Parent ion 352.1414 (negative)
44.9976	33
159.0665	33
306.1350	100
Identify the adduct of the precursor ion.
[M+HCOO]-
Possible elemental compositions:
C13H22FNO6 (+0.3 ppm), C17H17N5O (-0.4 ppm), C11H22ClF4N3 (-2.1 ppm), C12H17F4N5 (+3.9 ppm), C14H23F2NO2S (+4.7 ppm); 12 CHNOPSFCl formulas within 5 ppm
Which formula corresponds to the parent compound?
C17H17N5O
Library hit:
N-(1-phenylethyl)-2-(5-phenyl-2H-tetraazol-2-yl)acetamide
Canonical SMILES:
CC(NC(=O)Cn1nnc(-c2ccccc2)n1)c1ccccc1
MS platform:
Orbitrap ID-X
Which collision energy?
NCE 15%
